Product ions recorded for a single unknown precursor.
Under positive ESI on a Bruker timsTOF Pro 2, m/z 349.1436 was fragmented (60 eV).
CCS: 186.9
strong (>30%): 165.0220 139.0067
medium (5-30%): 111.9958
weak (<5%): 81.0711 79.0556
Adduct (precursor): [M+H]+. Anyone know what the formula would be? C17H21ClN4O2. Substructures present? urea, pyridine, morpholine, imidazole, aryl chloride. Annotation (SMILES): C12(CCCC1)CN(C(=O)NCc1cn3cc(Cl)ccc3n1)CCO2.
